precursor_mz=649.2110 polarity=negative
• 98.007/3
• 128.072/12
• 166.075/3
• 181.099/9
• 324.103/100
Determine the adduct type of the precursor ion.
[2M-H]-
So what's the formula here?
C14H19N3O4S
What's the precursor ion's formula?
C28H37N6O8S2-
Moieties:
carboxylic acid; amide; piperidine; thiazole
Structural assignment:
Cc1ncsc1C(=O)N(C)CC(=O)N1CCCC(C(=O)O)C1
Instrument:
Bruker timsTOF Pro 2
Which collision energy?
20/40/60 eV combined
Collision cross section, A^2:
245.2
